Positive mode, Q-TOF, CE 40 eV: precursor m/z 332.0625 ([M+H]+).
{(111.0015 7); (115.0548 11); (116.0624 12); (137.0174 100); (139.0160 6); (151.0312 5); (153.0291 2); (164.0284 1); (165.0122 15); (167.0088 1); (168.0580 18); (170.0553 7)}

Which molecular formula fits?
C16H14ClN3OS
Fragment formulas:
168.0580 C9H11ClN+; 165.0122 C7H5N2OS+; 137.0174 C6H5N2S+
What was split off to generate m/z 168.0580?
C7H4N2OS
Give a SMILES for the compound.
O=C(Cc1cn2ccsc2n1)NC1(c2cccc(Cl)c2)CC1
